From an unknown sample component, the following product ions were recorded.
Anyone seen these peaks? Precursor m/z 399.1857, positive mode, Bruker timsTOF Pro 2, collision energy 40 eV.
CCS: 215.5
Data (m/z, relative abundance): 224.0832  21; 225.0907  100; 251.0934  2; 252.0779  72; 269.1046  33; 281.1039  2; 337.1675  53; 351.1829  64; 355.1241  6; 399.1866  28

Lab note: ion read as [M+H]+, so M = 399.1857 - 1.0073 = 398.1784 Da.
Accurate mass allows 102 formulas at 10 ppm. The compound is C21H26N4O2S (+2.0 ppm, 11 rings plus double bonds).
The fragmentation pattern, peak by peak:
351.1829 C20H23N4O2+, loss of methanethiol (CH4S)
337.1675 C19H21N4O2+, loss of C2H6S
269.1046 C14H13N4O2+, loss of C7H14S
252.0779 C14H10N3O2+, loss of C7H17NS
224.0832 C13H10N3O+, loss of C8H17NOS
Putative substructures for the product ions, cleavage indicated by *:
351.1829 *C(CC)(CC)CNC(=O)c1cccc(-c2c[nH]c3nc(=O)n(C)c-3c2)c1
269.1046 *NC(=O)c1cccc(-c2c[nH]c3nc(=O)n(C)c-3c2)c1
252.0779 *C(=O)c1cccc(-c2c[nH]c3nc(=O)n(C)c-3c2)c1
224.0832 *c1cccc(-c2c[nH]c3nc(=O)n(C)c-3c2)c1
Compound: O=C(NCC(CC)(CC)SC)c1cccc(-c2c[nH]c3nc(=O)n(C)c-3c2)c1; Formula: C21H26N4O2S
